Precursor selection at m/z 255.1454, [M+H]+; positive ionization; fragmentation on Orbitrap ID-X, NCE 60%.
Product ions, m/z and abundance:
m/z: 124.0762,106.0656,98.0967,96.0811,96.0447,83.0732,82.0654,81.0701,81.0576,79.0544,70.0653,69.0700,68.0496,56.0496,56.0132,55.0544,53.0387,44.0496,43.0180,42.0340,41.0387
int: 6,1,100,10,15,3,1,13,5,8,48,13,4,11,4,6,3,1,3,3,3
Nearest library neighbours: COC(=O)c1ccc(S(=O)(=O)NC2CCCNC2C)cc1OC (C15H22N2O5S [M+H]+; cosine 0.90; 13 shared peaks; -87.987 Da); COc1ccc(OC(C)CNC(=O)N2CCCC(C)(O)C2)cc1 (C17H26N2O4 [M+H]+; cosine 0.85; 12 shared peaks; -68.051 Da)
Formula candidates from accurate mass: C11H18N4O3 (+0.9 ppm), C9H20F2N4S (+1.8 ppm), C8H19FN4O4 (-3.6 ppm); 4 CHNOPSFCl formulas within 5 ppm
Neutral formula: C11H18N4O3
Formula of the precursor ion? C11H19N4O3+
What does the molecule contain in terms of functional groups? alcohol; urea; piperidine
Structure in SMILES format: Cc1nc(CNC(=O)N2CCCC(C)(O)C2)no1
